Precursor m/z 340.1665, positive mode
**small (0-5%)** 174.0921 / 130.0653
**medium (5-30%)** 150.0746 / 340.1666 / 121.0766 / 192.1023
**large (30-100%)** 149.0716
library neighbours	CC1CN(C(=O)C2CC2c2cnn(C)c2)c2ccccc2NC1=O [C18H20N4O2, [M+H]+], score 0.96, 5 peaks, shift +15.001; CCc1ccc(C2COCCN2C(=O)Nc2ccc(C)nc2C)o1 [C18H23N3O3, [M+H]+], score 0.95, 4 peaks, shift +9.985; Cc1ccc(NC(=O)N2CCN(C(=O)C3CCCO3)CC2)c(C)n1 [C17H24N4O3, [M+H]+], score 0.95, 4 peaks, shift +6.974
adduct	[M+H]+
formula	C19H21N3O3
groups	carboxylic acid; amide; benzene ring; pyrazole
smiles	Cn1cc(C2CC2C(=O)N2CCC(CC(=O)O)c3ccccc32)cn1
instrument	Bruker timsTOF Pro 2
collision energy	20 eV
ccs	181.7
